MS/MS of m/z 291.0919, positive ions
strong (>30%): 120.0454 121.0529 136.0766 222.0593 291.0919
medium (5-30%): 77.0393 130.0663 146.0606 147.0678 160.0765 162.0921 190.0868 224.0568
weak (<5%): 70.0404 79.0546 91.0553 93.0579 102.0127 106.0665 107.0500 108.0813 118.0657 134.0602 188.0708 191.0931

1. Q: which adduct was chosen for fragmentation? [M+H]+
2. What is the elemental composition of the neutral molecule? C13H14N4O2S
3. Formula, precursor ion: C13H15N4O2S+
4. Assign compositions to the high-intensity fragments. 222.0593 C11H12NO2S+; 162.0921 C10H12NO+; 160.0765 C10H10NO+; 136.0766 C8H10NO+; 120.0454 C7H6NO+
5. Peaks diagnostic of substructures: 77.0393 = phenyl
6. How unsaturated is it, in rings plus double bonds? 9
7. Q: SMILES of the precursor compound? COc1ccccc1N1CCC(Sc2nnc[nH]2)C1=O
8. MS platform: Bruker timsTOF Pro 2
9. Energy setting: stepped 20/40/60 eV
10. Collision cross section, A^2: 164.3
